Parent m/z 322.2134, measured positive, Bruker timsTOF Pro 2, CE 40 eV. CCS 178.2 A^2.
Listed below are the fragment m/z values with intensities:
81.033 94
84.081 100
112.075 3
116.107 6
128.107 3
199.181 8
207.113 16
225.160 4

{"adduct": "[M+H]+", "candidate_formulas": "C14H28FN3O4 (-0.8 ppm), C17H27N3O3 (+2.7 ppm), C22H27NO (-9.8 ppm); 15 CHNOPSFCl formulas within 10 ppm", "formula": "C17H27N3O3", "precursor_ion": "C17H28N3O3+", "fragments": "207.113 C11H15N2O2+; 84.081 C5H10N+; 81.033 C5H5O+", "smiles": "o1cccc1CNC(=O)N1CCCC1CN1CC(C)OC(C)C1"}
